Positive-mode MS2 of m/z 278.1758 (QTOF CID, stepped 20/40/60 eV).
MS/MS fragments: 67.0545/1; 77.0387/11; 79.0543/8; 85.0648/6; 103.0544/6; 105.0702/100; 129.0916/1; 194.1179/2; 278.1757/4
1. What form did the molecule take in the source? [M+H]+
2. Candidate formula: C16H23NO3
3. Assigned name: N-[(2-methylphenyl)methyl]-2-[(oxolan-2-yl)methoxy]propanamide
4. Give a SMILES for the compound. Cc1ccccc1CNC(=O)C(C)OCC1CCCO1
